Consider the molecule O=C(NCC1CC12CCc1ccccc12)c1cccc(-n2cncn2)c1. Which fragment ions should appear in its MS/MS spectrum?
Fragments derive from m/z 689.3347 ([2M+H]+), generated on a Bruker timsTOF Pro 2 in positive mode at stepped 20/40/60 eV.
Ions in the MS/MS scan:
large, > 30 %: [345.171 [C21H21N4O+]]
medium, 5–30 %: [129.070 [C10H9+],157.102 [C12H13+],172.052 [C9H6N3O+]]
